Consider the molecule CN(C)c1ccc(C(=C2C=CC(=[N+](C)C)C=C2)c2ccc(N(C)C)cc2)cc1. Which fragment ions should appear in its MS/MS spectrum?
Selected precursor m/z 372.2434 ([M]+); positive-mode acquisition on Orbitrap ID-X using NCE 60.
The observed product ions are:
# BIG PEAKS (> 30 %)
356.212 [C24H26N3+]
# MID-SIZE PEAKS (5–30 %)
251.154 [C17H19N2+],328.193 [C23H24N2+],372.243 [C25H30N3+]
# SMALL PEAKS (≤ 5 %)
235.123 [C16H15N2+],236.131 [C16H16N2+],357.219 [C24H27N3+]
